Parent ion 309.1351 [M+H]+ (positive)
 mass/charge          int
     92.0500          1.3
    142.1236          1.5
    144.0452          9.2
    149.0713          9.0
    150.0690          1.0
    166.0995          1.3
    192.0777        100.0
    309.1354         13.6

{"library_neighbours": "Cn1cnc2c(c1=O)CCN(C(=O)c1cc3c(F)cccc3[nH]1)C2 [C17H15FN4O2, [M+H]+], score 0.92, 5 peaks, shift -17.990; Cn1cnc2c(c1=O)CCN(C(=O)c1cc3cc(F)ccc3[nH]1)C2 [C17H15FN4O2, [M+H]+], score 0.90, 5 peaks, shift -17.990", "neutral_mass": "308.1273", "formula": "C17H16N4O2", "fragments": "192.0777 C9H10N3O2+, 149.0713 C8H9N2O+, 144.0452 C9H6NO+", "rdbe": "12", "smiles": "Cn1cnc2c(c1=O)CCN(C(=O)c1cc3ccccc3[nH]1)C2", "instrument": "Bruker timsTOF Pro 2", "collision_energy": "20 eV", "ccs": "176.3"}
